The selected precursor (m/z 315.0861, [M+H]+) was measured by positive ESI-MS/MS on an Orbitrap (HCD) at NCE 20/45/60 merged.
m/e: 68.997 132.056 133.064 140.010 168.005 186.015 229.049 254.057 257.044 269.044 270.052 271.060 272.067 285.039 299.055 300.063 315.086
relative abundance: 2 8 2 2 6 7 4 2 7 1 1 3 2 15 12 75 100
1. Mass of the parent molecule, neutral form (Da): 314.0790
2. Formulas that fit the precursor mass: C15H16F2O3S (0.0 ppm), C17H14O6 (-0.7 ppm), C9H16ClFN4O5 (-1.6 ppm), C16H9F3N4 (+2.8 ppm); 37 CHNOPSFCl formulas within 5 ppm
3. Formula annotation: C17H14O6
4. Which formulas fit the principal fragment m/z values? 300.063 C16H12O6+, 299.055 C16H11O6+, 285.039 C15H9O6+, 257.044 C14H9O5+
5. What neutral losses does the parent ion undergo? CH3 (a methyl radical) to 300.063
6. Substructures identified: phenol; methoxy; benzene ring
7. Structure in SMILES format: c1(-c2ccc(OC)cc2)coc2cc(O)c(OC)c(O)c2c1=O
8. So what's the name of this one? Irisolidone
9. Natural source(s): Pueraria montana, Iris tingitana, Wisteria brachybotrys, Iris pseudopumila and others
